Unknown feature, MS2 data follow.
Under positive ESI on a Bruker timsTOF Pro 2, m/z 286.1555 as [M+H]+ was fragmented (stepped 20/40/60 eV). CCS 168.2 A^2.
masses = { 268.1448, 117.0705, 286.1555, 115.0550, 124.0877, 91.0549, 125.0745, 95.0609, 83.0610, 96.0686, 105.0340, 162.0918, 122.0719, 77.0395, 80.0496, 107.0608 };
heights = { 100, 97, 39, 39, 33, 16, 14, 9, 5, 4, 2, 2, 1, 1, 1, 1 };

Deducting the [M+H]+ adduct from the precursor gives 286.1555 - 1.0073 = 285.1482 Da.
10 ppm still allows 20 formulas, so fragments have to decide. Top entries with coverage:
C16H19N3O2 +1.7 ppm, 96%
C13H20FN3O3 -2.3 ppm, 84%
C9H16FN9O +7.2 ppm, 96%
Fragment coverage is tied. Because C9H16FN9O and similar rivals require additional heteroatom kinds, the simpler C16H19N3O2 is chosen (+1.7 ppm; RDBE 9).
Reading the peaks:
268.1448 C16H18N3O+, loss of water (H2O)
124.0877 C6H10N3+, loss of C10H10O2
117.0705 C9H9+, loss of C7H11N3O2
115.0550 C9H7+, loss of C7H13N3O2
91.0549 C7H7+, loss of C9H13N3O2; benzyl/tropylium
Likely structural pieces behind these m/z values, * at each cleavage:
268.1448 *CC(NC(=O)C1Cc2ccccc2C1)c1ccnn1C
124.0877 *CC(N*)c1ccnn1C
117.0705 *C1Cc2ccccc2C1
115.0550 *C1Cc2ccccc2C1
These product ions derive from n1ccc(C(CO)NC(=O)C2Cc3ccccc3C2)n1C, molecular formula C16H19N3O2.
